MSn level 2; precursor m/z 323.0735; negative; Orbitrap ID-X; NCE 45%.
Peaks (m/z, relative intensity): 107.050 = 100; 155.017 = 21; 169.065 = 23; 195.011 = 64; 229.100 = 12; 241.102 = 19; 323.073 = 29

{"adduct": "[M-H]-", "formula": "C19H16O3S", "smiles": "Cc1ccc(S(=O)(=O)CC(=O)c2ccc3ccccc3c2)cc1", "name": "1-(2-Naphthyl)-2-tosylethanone"}
